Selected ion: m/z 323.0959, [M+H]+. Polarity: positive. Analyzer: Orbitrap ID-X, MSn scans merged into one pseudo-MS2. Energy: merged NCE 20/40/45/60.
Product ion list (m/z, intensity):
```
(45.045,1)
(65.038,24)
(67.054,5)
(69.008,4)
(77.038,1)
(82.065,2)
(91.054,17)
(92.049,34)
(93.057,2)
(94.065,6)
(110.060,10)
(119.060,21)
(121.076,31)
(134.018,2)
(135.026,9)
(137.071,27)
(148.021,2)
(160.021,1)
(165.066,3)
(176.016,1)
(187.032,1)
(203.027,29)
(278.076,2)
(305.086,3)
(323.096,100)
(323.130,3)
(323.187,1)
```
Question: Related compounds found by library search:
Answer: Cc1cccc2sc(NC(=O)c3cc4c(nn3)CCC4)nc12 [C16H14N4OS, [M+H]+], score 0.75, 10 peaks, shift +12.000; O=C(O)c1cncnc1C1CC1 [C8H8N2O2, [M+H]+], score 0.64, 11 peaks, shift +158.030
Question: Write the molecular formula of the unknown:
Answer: C17H14N4OS
Question: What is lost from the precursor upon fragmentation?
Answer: H2O (water) to 305.086
Question: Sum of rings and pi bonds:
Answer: 13
Question: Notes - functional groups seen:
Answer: amide, benzene ring, thiazole, pyrimidine
Question: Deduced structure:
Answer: O=C(Nc1nc(-c2ccccc2)cs1)c1cc(C2CC2)ncn1
Question: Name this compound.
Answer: 6-Cyclopropyl-N-(4-phenyl-1,3-thiazol-2-yl)pyrimidine-4-carboxamide
